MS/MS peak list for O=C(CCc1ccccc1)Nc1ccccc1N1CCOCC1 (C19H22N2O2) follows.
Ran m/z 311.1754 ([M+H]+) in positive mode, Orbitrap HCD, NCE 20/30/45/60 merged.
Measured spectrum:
# m/z	RA
79.0540	4
91.0539	17
103.0540	2
105.0696	84
107.0601	3
132.0680	3
133.0645	2
133.0757	5
135.0914	2
147.0913	8
158.0837	3
179.1177	48
188.0942	16
293.1647	7
311.1751	100
